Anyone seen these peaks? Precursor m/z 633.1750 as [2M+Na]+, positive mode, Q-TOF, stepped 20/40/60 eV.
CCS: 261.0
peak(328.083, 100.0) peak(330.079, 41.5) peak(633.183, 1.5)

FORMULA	C15H16ClN3O2
